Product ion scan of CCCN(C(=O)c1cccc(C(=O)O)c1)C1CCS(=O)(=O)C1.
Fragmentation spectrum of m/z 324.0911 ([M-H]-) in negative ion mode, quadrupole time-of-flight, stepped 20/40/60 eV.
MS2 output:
tall (>30%): [162.0926 [C10H12NO-]	206.0825 [C11H12NO3-]	324.0917 [C15H18NO5S-]]
medium (5-30%): [90.9867 [C2H3O2S-]]
short (<5%): [77.0404 [C6H5-]	202.1237 [C13H16NO-]	214.1234 [C14H16NO-]	280.1023 [C14H18NO3S-]]
Collision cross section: 180.3
